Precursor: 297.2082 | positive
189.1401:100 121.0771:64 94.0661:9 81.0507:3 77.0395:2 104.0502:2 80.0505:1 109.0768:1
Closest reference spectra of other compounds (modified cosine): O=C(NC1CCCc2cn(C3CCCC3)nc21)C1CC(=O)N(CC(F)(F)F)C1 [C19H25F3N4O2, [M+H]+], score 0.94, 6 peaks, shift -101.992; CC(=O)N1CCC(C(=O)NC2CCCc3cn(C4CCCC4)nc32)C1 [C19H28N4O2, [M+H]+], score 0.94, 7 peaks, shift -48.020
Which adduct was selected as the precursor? [M+H]+
Best-fit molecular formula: C18H24N4
Loss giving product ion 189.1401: C6H8N2
Proposed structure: c12nn(C3CCCC3)cc1CCCC2NCc1cccnc1
Instrument: Bruker timsTOF Pro 2
Collision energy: stepped 20/40/60 eV
Collision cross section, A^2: 174.2
